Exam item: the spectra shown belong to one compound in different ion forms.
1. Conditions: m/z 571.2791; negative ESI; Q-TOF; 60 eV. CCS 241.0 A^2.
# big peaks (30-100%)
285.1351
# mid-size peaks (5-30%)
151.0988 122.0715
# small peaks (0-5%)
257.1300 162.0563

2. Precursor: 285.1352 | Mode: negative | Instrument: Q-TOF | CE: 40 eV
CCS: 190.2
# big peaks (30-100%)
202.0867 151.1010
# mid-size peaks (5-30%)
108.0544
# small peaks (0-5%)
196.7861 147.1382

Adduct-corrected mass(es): 286.1432 from 571.2791 as [2M-H]-; 286.1425 from 285.1352 as [M-H]-.
Formula: C15H18N4O2
Fragments: from the [2M-H]- precursor, 285.1351 C15H17N4O2-, 162.0563 C9H8NO2-, 151.0988 C7H11N4-, 122.0715 C6H8N3-
Smiles: Cc1nc(C2CCN(C(=O)c3ccc(C)c(O)c3)C2)n[nH]1
